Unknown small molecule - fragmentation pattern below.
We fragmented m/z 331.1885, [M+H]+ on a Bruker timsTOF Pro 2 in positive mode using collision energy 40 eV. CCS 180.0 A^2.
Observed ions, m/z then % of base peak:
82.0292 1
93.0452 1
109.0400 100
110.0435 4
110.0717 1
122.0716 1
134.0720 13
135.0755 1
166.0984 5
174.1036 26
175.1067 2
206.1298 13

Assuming [M+H]+, subtracting the adduct gives 331.1885 - 1.0073 = 330.1812 Da for the neutral.
Mass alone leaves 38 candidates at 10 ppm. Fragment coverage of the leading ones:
C13H23FN6O3 -1.0 ppm, 100%
C16H22N6O2 +2.4 ppm, 98%
C14H27N4O3P -2.6 ppm, 100%
Equal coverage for C16H22N6O2 and C13H23FN6O3 in the MS/MS; the formula we report is C16H22N6O2 (+2.4 ppm, RDBE 9).
Interpreting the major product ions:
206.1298 C11H16N3O+, loss of C5H7N3O
174.1036 C10H12N3+, loss of C6H11N3O2
166.0984 C8H12N3O+, loss of C8H11N3O
134.0720 C7H8N3+, loss of C9H15N3O2
109.0400 C5H5N2O+, loss of C11H18N4O
Observed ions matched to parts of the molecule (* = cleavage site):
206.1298 *CC1CC(OC)CN1c1cc(C)ncn1
174.1036 *CC1CC(*)CN1c1cc(C)ncn1
109.0400 *C(=O)c1cnn(C)c1
Match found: C16H22N6O2 / c1c(C)ncnc1N1CC(OC)CC1CNC(=O)c1cnn(C)c1
